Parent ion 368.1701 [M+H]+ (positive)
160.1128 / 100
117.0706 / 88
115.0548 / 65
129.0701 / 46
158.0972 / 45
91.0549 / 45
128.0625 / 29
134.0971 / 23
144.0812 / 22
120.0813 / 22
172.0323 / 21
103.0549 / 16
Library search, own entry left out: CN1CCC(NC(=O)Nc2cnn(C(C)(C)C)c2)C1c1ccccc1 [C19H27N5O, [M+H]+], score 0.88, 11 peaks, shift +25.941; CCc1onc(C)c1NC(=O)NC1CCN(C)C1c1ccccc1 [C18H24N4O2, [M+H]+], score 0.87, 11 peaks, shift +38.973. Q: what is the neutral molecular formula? C17H20F3N5O. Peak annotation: 144.0812 C10H10N+, 129.0701 C10H9+, 120.0813 C8H10N+. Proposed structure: c1(C(F)(F)F)nn(C)cc1NC(=O)NC1CCN(C)C1c1ccccc1. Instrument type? Bruker timsTOF Pro 2. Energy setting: 60 eV. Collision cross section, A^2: 183.3.
